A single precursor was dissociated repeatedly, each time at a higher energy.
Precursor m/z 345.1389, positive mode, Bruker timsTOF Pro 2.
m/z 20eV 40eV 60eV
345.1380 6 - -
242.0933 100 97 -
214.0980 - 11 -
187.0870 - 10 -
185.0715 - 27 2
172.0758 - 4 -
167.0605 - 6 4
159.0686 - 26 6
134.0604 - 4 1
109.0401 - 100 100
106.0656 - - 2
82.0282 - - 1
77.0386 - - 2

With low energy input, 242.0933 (C13H12N3O2+) is the prominent product ion; with high energy input, 109.0401 (C5H5N2O+) is.
So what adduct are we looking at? [M+H]+. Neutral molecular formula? C17H20N4O2S. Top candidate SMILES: c1(C)ccc(C(=O)N2CCSCC2)cc1NC(=O)c1cnn(C)c1.
